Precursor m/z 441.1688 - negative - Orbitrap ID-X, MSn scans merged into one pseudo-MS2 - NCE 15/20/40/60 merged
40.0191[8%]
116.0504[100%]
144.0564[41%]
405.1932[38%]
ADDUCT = [M+Cl]-
NEUTRAL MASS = 406.2005
CANDIDATE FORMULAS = C23H26N4O3 (-2.7 ppm), C17H30F4O6 (+3.8 ppm), C17H31ClF4N2O2 (-4.0 ppm); 52 CHNOPSFCl formulas within 5 ppm
FORMULA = C23H26N4O3
RDBE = 13
SMILES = CCOC(=O)C1=C(C)NC2=C(C(=O)CC(C)(C)C2)C1c1cn(-c2ccccc2)nn1
